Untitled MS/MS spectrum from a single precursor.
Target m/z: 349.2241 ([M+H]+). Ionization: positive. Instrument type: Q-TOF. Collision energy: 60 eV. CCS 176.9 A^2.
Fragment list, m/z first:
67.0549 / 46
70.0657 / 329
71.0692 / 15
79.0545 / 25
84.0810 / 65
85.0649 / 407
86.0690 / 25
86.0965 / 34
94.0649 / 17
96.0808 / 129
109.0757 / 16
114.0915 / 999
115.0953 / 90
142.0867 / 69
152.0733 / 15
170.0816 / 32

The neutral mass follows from [M+H]+ as 349.2241 - 1.0073 = 348.2168 Da.
Accurate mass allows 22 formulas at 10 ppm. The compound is C18H28N4O3 (+2.0 ppm, 7 rings plus double bonds).
Fragment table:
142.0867 C7H12NO2+, loss of C11H17N3O
114.0915 C6H12NO+, loss of C12H17N3O2
96.0808 C6H10N+, loss of C12H19N3O3
85.0649 C5H9O+, loss of C13H20N4O2
84.0810 C5H10N+, loss of C13H19N3O3; tetrahydropyridinium (piperidine type)
70.0657 C4H8N+, loss of C14H21N3O3
67.0549 C5H7+, loss of C13H22N4O3
For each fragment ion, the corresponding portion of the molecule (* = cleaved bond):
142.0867 *CN1CCCCC(O)C1=O
85.0649 *CCCCC(*)O
84.0810 *C1CCN(*)CC1
Formula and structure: C18H28N4O3; CCn1nccc1C1CCN(C(=O)CN2CCCCC(O)C2=O)CC1
